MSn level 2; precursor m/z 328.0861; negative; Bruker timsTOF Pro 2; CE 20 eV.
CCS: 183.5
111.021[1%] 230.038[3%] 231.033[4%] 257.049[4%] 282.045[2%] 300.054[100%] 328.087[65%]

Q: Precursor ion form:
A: [M-H]-
Q: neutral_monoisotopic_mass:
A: 329.0931
Q: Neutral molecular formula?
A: C17H16ClN3O2
Q: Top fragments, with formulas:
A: 300.054 C15H11ClN3O2-; 257.049 C14H10ClN2O-; 231.033 C12H8ClN2O-
Q: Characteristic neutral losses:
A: C2H4 (ethylene) to 300.054
Q: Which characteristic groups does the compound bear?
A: amide; benzene ring; pyridine; aryl chloride
Q: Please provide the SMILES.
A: NC(=O)C1(NC(=O)c2cncc(-c3ccc(Cl)cc3)c2)CCC1
